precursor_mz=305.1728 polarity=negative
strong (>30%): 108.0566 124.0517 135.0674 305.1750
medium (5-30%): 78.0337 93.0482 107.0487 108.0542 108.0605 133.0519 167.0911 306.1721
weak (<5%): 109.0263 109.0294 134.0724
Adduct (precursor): [M-H]-
Possible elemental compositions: C14H22N6O2 (-1.1 ppm), C16H31ClOS (+5.4 ppm), C22H23F (+5.5 ppm), C13H27ClN4O2 (-7.1 ppm), C16H28F2OS (-9.2 ppm); 19 CHNOPSFCl formulas within 10 ppm
Which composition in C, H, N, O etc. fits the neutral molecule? C14H22N6O2
Major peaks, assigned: 135.0674 C6H7N4-, 124.0517 C5H6N3O-, 108.0566 C5H6N3-
Rings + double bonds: 7
Structure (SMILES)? N1(Cc2cnn(CCOC)c2)CC(OC)C(c2c[nH]nn2)C1
MS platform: Bruker timsTOF Pro 2
Which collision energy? 40 eV
Collision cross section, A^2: 170.9
